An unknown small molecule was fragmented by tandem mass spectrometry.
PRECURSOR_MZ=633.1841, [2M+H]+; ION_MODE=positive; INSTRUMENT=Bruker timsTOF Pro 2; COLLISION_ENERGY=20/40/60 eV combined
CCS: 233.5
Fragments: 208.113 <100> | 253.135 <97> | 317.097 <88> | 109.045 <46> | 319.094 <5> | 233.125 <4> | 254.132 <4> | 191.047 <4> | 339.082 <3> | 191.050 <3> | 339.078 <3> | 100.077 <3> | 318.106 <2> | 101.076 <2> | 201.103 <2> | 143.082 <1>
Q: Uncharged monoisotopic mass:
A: 316.0893
Q: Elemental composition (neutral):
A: C13H17FN2O4S
Q: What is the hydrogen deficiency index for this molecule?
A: 6
Q: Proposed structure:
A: COC1CC(C(N)=O)N(S(=O)(=O)Cc2ccc(F)cc2)C1
